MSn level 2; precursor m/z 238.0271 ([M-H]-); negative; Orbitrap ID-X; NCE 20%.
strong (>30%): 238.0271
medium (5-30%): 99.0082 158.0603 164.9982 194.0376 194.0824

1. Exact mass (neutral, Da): 239.0349
2. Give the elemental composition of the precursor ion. C11H9ClNO3-
3. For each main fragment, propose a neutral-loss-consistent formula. 194.0376 C10H9ClNO-; 164.9982 C8H4ClNO-; 158.0603 C10H8NO-
4. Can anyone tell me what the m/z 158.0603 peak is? C10H8NO-
5. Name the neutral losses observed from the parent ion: CO2 (carbon dioxide) to 194.0376
6. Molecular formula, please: C11H10ClNO3
7. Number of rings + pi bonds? 7
8. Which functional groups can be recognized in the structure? carboxylic acid, amide, benzene ring, aryl chloride
9. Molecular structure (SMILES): O=C(NC1(C(=O)O)CC1)c1ccccc1Cl
